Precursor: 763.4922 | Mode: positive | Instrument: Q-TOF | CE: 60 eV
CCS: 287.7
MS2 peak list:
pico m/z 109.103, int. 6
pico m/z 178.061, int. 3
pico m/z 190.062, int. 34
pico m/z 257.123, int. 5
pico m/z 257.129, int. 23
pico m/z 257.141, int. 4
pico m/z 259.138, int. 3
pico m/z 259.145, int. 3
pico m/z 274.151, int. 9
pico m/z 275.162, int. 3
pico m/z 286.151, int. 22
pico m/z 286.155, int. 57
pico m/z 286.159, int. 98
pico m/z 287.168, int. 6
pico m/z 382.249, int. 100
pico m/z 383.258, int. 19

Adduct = [2M+H]+
Formula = C23H31N3O2
Smiles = O=C(c1cncc(C(=O)N2CCC23CCCCC3)c1)N1CCC12CCCCC2
